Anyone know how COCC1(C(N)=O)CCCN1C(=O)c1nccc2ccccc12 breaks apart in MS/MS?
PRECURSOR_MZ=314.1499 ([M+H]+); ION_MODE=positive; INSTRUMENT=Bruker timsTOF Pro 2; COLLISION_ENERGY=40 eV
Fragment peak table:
s (> 30 %): 128.050 [C9H6N+] | m (5–30 %): 156.045 [C10H6NO+]; 209.108 [C14H13N2+]; 269.129 [C16H17N2O2+] | w (≤ 5 %): 146.061; 237.103 [C15H13N2O+]; 241.134 [C15H17N2O+]
Collision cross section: 167.5
